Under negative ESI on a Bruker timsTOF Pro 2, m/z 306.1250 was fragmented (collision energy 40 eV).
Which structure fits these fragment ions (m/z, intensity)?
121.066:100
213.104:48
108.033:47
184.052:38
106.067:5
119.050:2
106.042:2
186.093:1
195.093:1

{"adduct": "[M-H]-", "formula": "C18H17N3O2", "smiles": "Cc1cccc(Oc2ncccc2NC(=O)c2ccc[nH]2)c1C", "name": "N-[2-(2,3-dimethylphenoxy)pyridin-3-yl]-1H-pyrrole-2-carboxamide"}
